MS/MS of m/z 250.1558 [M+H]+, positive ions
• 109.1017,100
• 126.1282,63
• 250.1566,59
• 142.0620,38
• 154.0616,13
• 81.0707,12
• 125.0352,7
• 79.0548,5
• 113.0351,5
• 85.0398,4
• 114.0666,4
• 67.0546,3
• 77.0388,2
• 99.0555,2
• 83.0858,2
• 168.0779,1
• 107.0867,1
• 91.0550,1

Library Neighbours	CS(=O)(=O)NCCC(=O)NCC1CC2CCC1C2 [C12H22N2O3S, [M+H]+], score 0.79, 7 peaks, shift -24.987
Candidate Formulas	C10H20FN3O3 (-1.4 ppm), C13H19N3O2 (+3.2 ppm), C11H24NO3P (-3.4 ppm), C12H24ClNO2 (-4.1 ppm), C8H20ClN7 (+6.6 ppm)
Formula	C13H19N3O2
Fragments	154.0616 C6H8N3O2+, 142.0620 C5H8N3O2+, 126.1282 C8H16N+, 109.1017 C8H13+, 81.0707 C6H9+
Smiles	Cc1nocc1NC(=O)NC1CC12CCCCC2
Instrument	Bruker timsTOF Pro 2
Collision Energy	20/40/60 eV combined
